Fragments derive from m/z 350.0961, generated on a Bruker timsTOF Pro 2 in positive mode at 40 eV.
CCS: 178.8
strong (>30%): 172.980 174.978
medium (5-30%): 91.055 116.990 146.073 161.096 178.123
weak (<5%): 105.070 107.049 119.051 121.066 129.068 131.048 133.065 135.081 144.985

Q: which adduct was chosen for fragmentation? [M+H]+. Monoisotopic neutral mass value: 349.0881. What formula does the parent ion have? C18H18ClFNO3+. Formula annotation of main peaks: 172.980 C7H3ClFO2+; 161.096 C11H13O+; 116.990 C5H3ClF+; 91.055 C7H7+. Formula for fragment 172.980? C7H3ClFO2+. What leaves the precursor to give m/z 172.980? C11H15NO. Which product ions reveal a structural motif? 91.055 = benzyl/tropylium. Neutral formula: C18H17ClFNO3. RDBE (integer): 10. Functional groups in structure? amide; phenol; methoxy; benzene ring; pyrrolidine; aryl fluoride; aryl chloride. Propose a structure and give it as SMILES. C1(c2ccccc2OC)CCN(C(=O)c2cc(F)cc(Cl)c2O)C1.
